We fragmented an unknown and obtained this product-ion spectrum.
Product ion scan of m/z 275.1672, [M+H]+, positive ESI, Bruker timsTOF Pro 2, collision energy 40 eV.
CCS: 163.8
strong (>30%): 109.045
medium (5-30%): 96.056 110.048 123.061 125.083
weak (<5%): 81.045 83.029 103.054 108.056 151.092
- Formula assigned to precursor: C15H20FN4+
- Annotated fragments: 125.083 C5H9N4+; 123.061 C8H8F+; 109.045 C7H6F+; 96.056 C4H6N3+
- Assign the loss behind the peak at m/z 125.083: C10H11F
- Formula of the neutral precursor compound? C15H19FN4
- Double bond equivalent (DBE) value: 8
- Name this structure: 2-({[1-(4-fluorophenyl)-2-methylpropyl]amino}methyl)pyrimidin-4-amine
- Propose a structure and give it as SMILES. CC(C)C(NCc1nccc(N)n1)c1ccc(F)cc1
